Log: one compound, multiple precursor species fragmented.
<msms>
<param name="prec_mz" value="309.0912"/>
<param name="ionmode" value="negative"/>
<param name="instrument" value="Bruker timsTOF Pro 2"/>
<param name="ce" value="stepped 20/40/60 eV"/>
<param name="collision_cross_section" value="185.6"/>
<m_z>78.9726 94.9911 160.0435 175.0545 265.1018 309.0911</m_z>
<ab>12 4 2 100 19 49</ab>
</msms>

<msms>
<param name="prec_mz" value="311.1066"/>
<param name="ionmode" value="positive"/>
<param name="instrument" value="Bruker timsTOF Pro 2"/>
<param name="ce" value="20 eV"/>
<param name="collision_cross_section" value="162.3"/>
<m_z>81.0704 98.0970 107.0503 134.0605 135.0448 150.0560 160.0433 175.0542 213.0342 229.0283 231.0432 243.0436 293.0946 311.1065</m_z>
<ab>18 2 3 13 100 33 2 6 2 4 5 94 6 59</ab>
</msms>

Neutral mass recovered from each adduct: 310.0985 from 309.0912 as [M-H]-, 310.0993 from 311.1066 as [M+H]+.
Formula:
C14H18N2O4S
Key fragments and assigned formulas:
from the [M-H]- precursor, 265.1018 C13H17N2O2S-, 175.0545 C6H11N2O2S-, 94.9911 H3N2O2S-, 78.9726 HNO2S-
Predicted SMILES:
C12CCC(C1)CN2S(=O)(=O)NCc1ccc(C(=O)O)cc1
